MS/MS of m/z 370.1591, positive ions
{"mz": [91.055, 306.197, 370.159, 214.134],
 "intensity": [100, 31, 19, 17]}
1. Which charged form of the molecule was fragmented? [M+H]+
2. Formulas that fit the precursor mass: C14H29Cl2N5S (-0.7 ppm), C20H23N3O2S (+2.0 ppm), C14H25F2N3O4S (-4.2 ppm), C13H23F3N5O2P (-6.3 ppm), C21H24NO3P (+6.6 ppm); 77 CHNOPSFCl formulas within 10 ppm
3. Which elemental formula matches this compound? C20H23N3O2S
4. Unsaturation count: 11
5. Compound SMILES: O=S(=O)(Cc1ccccc1)N1CCN(Cc2ccc(C#N)cc2)CC1C
6. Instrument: Bruker timsTOF Pro 2
7. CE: 20 eV
8. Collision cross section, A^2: 192.5
